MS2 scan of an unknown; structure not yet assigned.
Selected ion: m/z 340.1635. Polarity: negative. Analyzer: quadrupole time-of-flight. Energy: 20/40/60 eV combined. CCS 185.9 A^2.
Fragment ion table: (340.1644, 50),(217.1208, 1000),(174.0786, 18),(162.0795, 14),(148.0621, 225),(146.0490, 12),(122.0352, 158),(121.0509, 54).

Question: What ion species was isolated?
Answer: [M-H]-
Question: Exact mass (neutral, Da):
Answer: 341.1713
Question: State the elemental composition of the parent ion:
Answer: C15H18N9O-
Question: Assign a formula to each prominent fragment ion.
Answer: 217.1208 C10H13N6-, 148.0621 C6H6N5-, 122.0352 C5H4N3O-, 121.0509 C5H5N4-
Question: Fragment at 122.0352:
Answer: C5H4N3O-
Question: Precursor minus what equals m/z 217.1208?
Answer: C5H5N3O
Question: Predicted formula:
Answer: C15H19N9O
Question: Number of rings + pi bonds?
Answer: 11
Question: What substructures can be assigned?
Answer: aniline nitrogen, urea, piperazine, pyrazole, pyrimidine
Question: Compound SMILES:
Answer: Cn1ncc2c(N3CCN(C(=O)NCc4cc[nH]n4)CC3)ncnc21
